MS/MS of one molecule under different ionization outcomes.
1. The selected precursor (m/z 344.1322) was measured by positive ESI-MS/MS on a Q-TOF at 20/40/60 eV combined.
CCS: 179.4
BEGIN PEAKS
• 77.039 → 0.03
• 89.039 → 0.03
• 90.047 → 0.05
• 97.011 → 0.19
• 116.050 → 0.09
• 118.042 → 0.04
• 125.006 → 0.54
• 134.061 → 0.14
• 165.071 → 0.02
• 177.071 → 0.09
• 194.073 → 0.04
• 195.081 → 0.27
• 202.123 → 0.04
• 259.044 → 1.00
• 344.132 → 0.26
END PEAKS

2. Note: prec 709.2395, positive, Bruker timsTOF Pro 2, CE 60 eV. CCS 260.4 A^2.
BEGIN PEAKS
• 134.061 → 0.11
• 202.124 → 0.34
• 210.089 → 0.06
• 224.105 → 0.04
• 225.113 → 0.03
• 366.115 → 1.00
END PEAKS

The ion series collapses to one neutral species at 343.1249 from 344.1322 as [M+H]+, 343.1251 from 709.2395 as [2M+Na]+.
1. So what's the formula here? C19H21NO3S
2. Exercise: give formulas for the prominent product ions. from the [M+H]+ precursor, 259.044 C14H11O3S+, 134.061 C8H8NO+, 125.006 C6H5OS+, 116.050 C8H6N+, 97.011 C5H5S+
3. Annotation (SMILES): O=S(=O)(Cc1ccccc1C(=O)NC1CCCC1)c1ccccc1
